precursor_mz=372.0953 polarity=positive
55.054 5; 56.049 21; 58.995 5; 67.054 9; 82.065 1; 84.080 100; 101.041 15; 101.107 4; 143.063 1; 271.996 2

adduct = [M+H]+
neutral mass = 371.0891
candidate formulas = C14H18N3O7P (-0.6 ppm), C10H19Cl2N7O4 (+1.3 ppm), C16H19ClFN3O2S (+2.6 ppm), C14H15F6N3S (-2.9 ppm); 64 CHNOPSFCl formulas within 5 ppm
formula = C14H15F6N3S
smiles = C1(CNC(=S)Nc2cc(C(F)(F)F)cc(C(F)(F)F)c2)CCCN1
instrument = Orbitrap ID-X
collision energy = NCE 60%
